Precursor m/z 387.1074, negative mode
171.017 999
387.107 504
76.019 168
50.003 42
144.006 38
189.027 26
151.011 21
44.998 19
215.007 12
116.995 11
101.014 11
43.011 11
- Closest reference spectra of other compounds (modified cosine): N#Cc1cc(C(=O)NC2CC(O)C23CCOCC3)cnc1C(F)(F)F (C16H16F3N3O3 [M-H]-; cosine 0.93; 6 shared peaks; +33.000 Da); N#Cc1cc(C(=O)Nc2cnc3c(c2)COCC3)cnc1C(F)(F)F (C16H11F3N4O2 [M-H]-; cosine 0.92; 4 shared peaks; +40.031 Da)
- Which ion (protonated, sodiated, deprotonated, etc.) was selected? [M-H]-
- Which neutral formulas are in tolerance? C19H15F3N4O2 (-0.1 ppm), C17H12N10O2 (+0.5 ppm), C16H16F4N4O3 (-3.0 ppm), C18H20ClF3N2O2 (-4.8 ppm); 78 CHNOPSFCl formulas within 5 ppm
- From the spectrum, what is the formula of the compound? C19H15F3N4O2
- What's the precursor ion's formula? C19H14F3N4O2-
- Exercise: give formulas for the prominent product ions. 171.017 C7H2F3N2-; 144.006 C6HF3N-; 50.003 C3N-
- IHD? 13
- SMILES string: N#Cc1cc(C(=O)Nc2cccc(CN3CCCC3=O)c2)cnc1C(F)(F)F
- Which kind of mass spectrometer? Orbitrap ID-X
- Collision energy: NCE 20/30/60 merged
